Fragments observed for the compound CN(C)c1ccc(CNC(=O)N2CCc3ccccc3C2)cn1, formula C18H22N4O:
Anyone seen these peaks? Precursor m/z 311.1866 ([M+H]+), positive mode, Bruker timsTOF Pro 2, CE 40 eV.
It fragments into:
121.0767 <51> [C7H9N2+] 135.0559 <34> [C7H7N2O+] 135.0924 <63> [C8H11N2+] 163.0747 <66> [C8H9N3O+] 176.0826 <43> [C9H10N3O+] 178.0985 <1000> [C9H12N3O+]
Collision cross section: 180.6
